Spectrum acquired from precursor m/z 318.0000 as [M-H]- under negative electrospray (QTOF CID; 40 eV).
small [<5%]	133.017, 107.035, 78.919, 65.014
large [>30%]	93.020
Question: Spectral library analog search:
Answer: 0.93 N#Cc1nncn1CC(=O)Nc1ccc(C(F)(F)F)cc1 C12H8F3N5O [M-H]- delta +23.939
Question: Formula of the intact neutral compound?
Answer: C12H10BrN5O
Question: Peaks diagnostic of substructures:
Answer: 78.919 = bromide
Question: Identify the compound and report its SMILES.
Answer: c1cc(Br)cc(C)c1NC(=O)Cn1cnc(C#N)n1
